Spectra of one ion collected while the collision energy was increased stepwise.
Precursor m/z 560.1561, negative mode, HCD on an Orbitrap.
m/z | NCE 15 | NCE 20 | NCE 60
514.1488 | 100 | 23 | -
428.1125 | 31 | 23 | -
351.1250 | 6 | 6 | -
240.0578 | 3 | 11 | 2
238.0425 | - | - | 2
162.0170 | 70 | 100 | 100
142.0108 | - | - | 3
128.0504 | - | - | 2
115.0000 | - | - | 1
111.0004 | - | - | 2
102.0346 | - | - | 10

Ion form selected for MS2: [M+HCOO]-. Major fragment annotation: 162.0170 C6H3F3NO-. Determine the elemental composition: C27H25ClF3N3O2. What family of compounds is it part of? Phenylpropanoids and polyketides / Stilbenes. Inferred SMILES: CC(NC(=O)C(C)(C)Oc1ccc(C(F)(F)F)cn1)C(Cc1ccc(Cl)cc1)c1cccc(C#N)c1.
